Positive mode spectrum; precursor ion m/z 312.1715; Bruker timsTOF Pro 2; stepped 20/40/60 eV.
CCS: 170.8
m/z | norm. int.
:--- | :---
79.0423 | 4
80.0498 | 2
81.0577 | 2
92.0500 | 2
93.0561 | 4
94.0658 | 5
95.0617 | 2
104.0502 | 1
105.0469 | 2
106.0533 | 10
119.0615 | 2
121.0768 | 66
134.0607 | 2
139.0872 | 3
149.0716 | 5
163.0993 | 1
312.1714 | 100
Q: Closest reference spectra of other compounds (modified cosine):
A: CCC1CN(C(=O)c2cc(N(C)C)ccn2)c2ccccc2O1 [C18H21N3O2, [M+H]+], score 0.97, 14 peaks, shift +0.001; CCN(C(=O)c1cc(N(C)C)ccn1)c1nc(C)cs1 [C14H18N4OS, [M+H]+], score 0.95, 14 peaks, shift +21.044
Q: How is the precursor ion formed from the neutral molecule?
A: [M+H]+
Q: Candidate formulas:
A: C12H27Cl2N5 (-0.4 ppm), C9H23FN7O2P (+2.4 ppm), C18H21N3O2 (+2.7 ppm), C10H26ClN7S (-5.4 ppm), C11H18FN9O (+7.7 ppm); 25 CHNOPSFCl formulas within 10 ppm
Q: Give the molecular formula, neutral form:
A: C18H21N3O2
Q: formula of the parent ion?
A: C18H22N3O2+
Q: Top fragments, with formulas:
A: 149.0716 C8H9N2O+; 121.0768 C7H9N2+; 106.0533 C6H6N2+; 94.0658 C6H8N+; 79.0423 C5H5N+
Q: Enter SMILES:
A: Cc1ccc2c(c1)OC(C)CN2C(=O)c1cc(N(C)C)ccn1
